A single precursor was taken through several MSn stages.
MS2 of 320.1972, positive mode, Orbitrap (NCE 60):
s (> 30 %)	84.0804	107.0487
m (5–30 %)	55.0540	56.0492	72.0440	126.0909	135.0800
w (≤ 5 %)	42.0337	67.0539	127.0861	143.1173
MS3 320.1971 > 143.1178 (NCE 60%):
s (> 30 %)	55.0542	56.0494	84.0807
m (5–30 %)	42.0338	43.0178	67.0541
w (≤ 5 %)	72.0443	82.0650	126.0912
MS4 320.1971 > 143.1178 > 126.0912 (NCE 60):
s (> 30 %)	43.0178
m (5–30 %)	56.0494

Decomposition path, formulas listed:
C17H26N3O3+ -(C10H11NO2)-> C7H15N2O+ -(H3N)-> C7H12NO+
{"adduct": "[M+H]+", "formula": "C17H25N3O3", "smiles": "CC(=O)N1CCC(NC(=O)NC(C)Cc2ccc(O)cc2)CC1", "name": "1-(1-acetylpiperidin-4-yl)-3-[1-(4-hydroxyphenyl)propan-2-yl]urea"}
